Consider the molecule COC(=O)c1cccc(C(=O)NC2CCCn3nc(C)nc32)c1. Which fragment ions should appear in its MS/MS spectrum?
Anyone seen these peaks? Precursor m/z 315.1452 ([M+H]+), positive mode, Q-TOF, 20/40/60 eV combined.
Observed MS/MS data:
Peak m/z	INTENSITY
68.0499	8.3
75.0231	9.7
77.0388	7.9
103.0181	14.0
119.0131	9.0
120.0209	11.4
135.0445	39.8
136.0874	94.6
163.0395	64.0
315.1459	100.0
Ion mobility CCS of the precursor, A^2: 179.4
